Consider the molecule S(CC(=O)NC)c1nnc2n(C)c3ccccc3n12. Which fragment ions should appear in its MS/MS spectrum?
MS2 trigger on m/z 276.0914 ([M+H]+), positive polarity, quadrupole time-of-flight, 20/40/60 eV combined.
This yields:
102.0343 4
104.0500 4
118.0540 4
119.0611 14
129.0457 6
131.0612 22
146.0723 15
160.0095 12
175.0330 63
189.0375 5
203.0393 12
204.0467 7
245.0502 100
276.0919 25
CCS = 157.5
